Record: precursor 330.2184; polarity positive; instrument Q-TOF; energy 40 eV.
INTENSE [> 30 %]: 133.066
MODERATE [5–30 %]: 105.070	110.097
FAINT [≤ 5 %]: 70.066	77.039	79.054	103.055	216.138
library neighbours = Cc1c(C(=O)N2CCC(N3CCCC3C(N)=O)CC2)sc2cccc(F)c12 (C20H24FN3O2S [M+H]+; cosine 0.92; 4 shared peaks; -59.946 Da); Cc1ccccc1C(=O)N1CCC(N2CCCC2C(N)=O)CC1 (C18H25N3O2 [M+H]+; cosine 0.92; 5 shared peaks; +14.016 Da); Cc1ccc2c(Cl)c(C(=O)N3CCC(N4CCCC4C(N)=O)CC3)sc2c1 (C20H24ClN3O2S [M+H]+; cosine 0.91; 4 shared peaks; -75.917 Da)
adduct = [M+H]+
neutral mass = 329.2103
formula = C19H27N3O2
smiles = CCc1ccc(C(=O)N2CCC(N3CCCC3C(N)=O)CC2)cc1
name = 1-[1-(4-ethylbenzoyl)piperidin-4-yl]pyrrolidine-2-carboxamide
